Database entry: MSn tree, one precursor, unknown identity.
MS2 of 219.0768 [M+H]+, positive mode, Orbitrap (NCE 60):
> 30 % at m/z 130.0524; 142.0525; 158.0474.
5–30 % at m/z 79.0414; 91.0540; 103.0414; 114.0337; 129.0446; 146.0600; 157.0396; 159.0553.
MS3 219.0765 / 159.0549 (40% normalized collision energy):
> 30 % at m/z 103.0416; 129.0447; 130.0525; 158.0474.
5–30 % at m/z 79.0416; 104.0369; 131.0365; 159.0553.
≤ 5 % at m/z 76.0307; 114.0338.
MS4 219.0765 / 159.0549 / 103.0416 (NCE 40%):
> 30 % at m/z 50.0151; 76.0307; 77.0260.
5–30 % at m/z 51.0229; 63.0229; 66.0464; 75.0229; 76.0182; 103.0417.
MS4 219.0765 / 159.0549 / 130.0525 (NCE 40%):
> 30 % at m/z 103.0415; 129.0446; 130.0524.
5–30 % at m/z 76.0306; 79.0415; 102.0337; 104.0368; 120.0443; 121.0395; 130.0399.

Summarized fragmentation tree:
C11H11N2O3+, minus C2H4O2 gives C9H7N2O+, minus CHO gives C8H6N2+
- Which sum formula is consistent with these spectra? C11H10N2O3
- Molecular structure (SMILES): COc1ccc(-n2ccc(C(=O)O)n2)cc1
- Which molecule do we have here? 1-(4-methoxyphenyl)-1H-pyrazole-3-carboxylic acid
